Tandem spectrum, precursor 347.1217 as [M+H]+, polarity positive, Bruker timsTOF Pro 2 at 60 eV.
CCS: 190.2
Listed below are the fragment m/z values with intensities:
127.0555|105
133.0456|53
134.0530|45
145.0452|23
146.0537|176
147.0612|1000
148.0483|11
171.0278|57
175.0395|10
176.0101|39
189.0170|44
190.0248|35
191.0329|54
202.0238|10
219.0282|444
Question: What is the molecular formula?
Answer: C18H19FN2O2S
Question: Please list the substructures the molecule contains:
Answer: amide, lactam, benzene ring, thiophene, aryl fluoride
Question: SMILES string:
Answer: Cc1sc(C(=O)NC2CCC(=O)N(C)C2)cc1-c1ccc(F)cc1
